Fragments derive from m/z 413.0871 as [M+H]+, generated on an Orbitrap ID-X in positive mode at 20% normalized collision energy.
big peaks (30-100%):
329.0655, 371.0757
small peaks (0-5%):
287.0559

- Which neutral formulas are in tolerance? C17H27Cl2O3PS (+0.6 ppm), C21H16O9 (+0.9 ppm), C13H17ClF3N6O2P (+1.7 ppm), C14H13FN6O8 (+4.7 ppm); 137 CHNOPSFCl formulas within 5 ppm
- Top-ranked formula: C21H16O9
- Main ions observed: 371.0757 C19H15O8+, 329.0655 C17H13O7+
- Best-matching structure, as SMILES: CC(=O)Oc1ccc(-c2oc3cc(OC(C)=O)cc(O)c3c(=O)c2OC(C)=O)cc1
- What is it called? 3,7,4'-Tri-O-Acetyl Kaempferol
- Source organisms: Tetrapanax papyrifer
